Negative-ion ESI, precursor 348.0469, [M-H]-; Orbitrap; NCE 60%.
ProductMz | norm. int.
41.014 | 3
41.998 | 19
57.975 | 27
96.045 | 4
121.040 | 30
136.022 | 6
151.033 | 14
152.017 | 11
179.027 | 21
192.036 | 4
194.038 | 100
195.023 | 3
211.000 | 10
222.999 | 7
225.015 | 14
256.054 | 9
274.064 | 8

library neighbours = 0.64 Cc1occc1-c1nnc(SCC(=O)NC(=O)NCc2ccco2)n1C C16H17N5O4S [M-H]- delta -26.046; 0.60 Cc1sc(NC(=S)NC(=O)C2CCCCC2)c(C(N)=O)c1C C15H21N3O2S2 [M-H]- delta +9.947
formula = C15H15N3O3S2
fragments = 225.015 C9H9N2OS2-, 179.027 C8H7N2OS-, 151.033 C7H7N2S-, 57.975 CNS-, 41.998 CNO-
diagnostic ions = 41.998 = cyanate
smiles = Cc1sc2nc(SCC(=O)NCc3ccco3)[nH]c(=O)c2c1C
